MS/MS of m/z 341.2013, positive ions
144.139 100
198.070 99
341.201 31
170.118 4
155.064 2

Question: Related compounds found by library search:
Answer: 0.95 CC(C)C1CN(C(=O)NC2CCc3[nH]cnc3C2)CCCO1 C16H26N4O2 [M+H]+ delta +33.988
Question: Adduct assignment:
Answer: [M+H]+
Question: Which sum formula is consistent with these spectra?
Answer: C16H28N4O2S
Question: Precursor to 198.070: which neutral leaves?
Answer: C8H17NO
Question: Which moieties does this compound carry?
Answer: urea; pyrrolidine
Question: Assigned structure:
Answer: CC(C)COC1CCN(C(=O)NCc2nnc(C(C)(C)C)s2)C1
Question: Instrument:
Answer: Bruker timsTOF Pro 2
Question: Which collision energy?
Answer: 20 eV
Question: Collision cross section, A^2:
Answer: 190.3
